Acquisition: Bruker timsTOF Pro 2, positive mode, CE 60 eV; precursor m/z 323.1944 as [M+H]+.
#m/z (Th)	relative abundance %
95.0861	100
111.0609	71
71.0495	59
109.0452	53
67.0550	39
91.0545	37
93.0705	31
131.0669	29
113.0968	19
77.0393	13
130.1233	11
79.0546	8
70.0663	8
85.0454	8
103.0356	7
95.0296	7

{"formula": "C15H25F3N2O2", "precursor_ion": "C15H26F3N2O2+", "fragments": "111.0609 C7H8F+, 95.0861 C7H11+, 71.0495 C4H7O+", "smiles": "O=C(NCCC1CCCCO1)NC1CCC(C(F)(F)F)CC1", "name": "1-[2-(oxan-2-yl)ethyl]-3-[4-(trifluoromethyl)cyclohexyl]urea"}
